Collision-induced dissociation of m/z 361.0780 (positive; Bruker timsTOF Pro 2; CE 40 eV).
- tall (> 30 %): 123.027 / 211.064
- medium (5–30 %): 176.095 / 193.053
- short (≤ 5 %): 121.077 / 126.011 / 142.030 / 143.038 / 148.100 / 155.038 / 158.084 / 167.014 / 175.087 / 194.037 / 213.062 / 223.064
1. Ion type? [M+H]+
2. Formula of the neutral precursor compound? C18H17ClN2O2S
3. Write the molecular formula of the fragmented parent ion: C18H18ClN2O2S+
4. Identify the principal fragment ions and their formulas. 211.064 C10H12ClN2O+; 193.053 C10H10ClN2+; 176.095 C10H12N2O+; 175.087 C10H11N2O+; 123.027 C7H7S+
5. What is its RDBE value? 11
6. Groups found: amide; lactam; thioether; benzene ring; aryl chloride
7. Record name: N-[2-chloro-5-(2-oxopyrrolidin-1-yl)phenyl]-2-(phenylsulfanyl)acetamide
8. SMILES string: O=C(CSc1ccccc1)Nc1cc(N2CCCC2=O)ccc1Cl
